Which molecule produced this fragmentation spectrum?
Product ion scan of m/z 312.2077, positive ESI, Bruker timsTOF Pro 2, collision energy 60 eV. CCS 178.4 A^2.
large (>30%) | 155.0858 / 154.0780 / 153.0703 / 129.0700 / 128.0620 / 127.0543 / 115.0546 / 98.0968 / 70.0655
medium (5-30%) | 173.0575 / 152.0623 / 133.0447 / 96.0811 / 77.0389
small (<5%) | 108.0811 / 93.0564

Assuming [M+H]+, subtracting the adduct gives 312.2077 - 1.0073 = 311.2004 Da for the neutral.
Mass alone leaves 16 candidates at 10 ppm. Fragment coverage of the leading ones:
C19H25N3O +2.1 ppm, 96%
C9H23F2N9O +3.4 ppm, 69%
C11H29N5O3S +4.2 ppm, 53%
C12H22FN9 +7.1 ppm, 59%
Result: C19H25N3O explains the most MS/MS signal at +2.1 ppm, RDBE 9.
Assigned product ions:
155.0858 C12H11+, loss of C7H15N3O
154.0780 C12H10+, loss of C7H16N3O
153.0703 C12H9+, loss of C7H17N3O
127.0543 C10H7+, loss of C9H19N3O
98.0968 C6H12N+, loss of C13H14N2O
These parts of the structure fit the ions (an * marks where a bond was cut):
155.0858 *C(C)c1cccc2ccccc12
154.0780 *C(C)c1cccc2ccccc12
153.0703 *C(C)c1cccc2ccccc12
127.0543 *c1cccc2ccccc12
In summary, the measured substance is CC(NC(=O)NC1CCCN(C)C1)c1cccc2ccccc12, of composition C19H25N3O.
